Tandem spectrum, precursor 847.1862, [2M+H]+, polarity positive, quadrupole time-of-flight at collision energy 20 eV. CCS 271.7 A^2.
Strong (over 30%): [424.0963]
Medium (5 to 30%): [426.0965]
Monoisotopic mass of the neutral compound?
423.0889
Molecular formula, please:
C21H17N3O5S
Assign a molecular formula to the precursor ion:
C42H35N6O10S2+
Assign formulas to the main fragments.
424.0963 C21H18N3O5S+
